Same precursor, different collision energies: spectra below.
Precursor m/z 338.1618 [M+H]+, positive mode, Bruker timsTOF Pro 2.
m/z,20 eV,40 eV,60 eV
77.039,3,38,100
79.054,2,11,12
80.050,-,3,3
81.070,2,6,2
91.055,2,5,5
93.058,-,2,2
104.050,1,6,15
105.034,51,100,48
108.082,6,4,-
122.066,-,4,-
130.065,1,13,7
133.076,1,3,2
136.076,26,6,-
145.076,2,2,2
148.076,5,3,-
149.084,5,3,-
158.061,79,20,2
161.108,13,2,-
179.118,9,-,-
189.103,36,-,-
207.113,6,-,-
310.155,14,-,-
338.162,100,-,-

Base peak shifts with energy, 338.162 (C18H20N5O2+) first, then 77.039 (C6H5+) at the top of the ramp.
Which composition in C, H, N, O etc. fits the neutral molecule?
C18H19N5O2
Which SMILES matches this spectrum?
O=C(NCc1cn(Cc2noc3c2CCCC3)nn1)c1ccccc1
